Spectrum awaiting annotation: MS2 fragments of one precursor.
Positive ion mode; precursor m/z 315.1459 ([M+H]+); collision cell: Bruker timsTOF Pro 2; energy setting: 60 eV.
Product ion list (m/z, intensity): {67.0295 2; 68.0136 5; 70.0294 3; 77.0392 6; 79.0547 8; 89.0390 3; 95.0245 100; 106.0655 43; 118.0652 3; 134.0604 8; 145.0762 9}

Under [M+H]+, neutral M equals 315.1459 - 1.0073 = 314.1386 Da.
Elemental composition C16H18N4O3 (+2.3 ppm, RDBE 10), picked from 41 formulas within 10 ppm.
The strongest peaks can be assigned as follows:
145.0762 C9H9N2+, loss of C7H10N2O3
134.0604 C8H8NO+, loss of C8H11N3O2
106.0655 C7H8N+, loss of C9H11N3O3
95.0245 C4H3N2O+, loss of C12H16N2O2
77.0392 C6H5+, loss of C10H14N4O3; phenyl
70.0294 C3H4NO+, loss of C13H15N3O2
68.0136 C3H2NO+, loss of C13H17N3O2
This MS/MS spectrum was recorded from Cc1ccc(NC(=O)c2cnc[nH]2)cc1C(=O)N1CCOCC1, which has the formula C16H18N4O3.
